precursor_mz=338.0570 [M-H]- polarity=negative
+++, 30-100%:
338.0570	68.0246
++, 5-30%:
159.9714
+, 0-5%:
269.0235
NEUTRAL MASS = 339.0654
CANDIDATE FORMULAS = C11H19FN3O2PS2 (+0.7 ppm), C12H13N5O5S (+1.6 ppm), C15H12F3N3OS (-3.1 ppm), C14H15Cl2N5O (-3.2 ppm), C7H14ClF4N7S (-3.9 ppm); 52 CHNOPSFCl formulas within 5 ppm
FORMULA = C14H15Cl2N5O
SMILES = Clc1cc(Cl)ccc1NC(=O)CN1CCC(n2ccnn2)C1
INSTRUMENT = Orbitrap ID-X
COLLISION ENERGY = merged NCE 20/30/60
